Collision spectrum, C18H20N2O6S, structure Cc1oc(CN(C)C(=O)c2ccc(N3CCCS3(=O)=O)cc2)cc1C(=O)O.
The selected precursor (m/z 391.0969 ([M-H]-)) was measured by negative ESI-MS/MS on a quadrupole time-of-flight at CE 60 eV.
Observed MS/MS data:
No.	M/Z	norm. int.	Ion
1	90.9854	7.9	C2H3O2S-
2	93.0338	4.9	C6H5O-
3	104.0496	100.0	C7H6N-
4	108.0444	8.7	C6H6NO-
5	150.0553	3.3	C8H8NO2-
6	161.0725	66.6	C9H9N2O-
CCS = 210.0
